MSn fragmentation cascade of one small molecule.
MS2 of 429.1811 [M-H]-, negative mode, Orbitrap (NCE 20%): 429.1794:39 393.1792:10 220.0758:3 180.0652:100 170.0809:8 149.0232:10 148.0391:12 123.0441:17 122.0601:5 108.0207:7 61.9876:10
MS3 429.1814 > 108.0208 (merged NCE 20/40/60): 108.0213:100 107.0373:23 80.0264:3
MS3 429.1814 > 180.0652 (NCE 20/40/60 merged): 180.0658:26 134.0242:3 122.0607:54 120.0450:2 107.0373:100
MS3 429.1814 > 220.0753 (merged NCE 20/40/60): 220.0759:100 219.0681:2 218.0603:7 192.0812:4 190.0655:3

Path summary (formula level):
C26H25N2O4- -(C20H21N2O2)-> C6H4O2-
C26H25N2O4- -(C17H15NO)-> C9H10NO3-
C26H25N2O4- -(C11H15NO3)-> C15H10NO-
{"formula": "C26H26N2O4", "smiles": "COc1ccc(C(CNC(=O)COc2ccccc2OC)c2c[nH]c3ccccc23)cc1"}
